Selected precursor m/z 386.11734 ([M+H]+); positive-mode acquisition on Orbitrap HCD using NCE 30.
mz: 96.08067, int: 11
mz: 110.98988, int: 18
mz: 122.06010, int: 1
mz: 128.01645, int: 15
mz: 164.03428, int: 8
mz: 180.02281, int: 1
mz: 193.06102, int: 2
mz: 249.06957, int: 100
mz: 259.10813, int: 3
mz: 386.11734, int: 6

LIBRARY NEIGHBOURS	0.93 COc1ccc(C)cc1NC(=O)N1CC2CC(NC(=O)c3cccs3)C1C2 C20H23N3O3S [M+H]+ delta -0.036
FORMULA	C19H19N3O4S
FRAGMENTS	249.06957 C12H13N2O2S+; 164.03428 C8H6NO3+; 128.01645 C5H6NOS+; 110.98988 C5H3OS+; 96.08067 C6H10N+
SMILES	C12CC(CC1NC(=O)c1cccs1)CN2C(=O)Nc1ccc2c(c1)OCO2
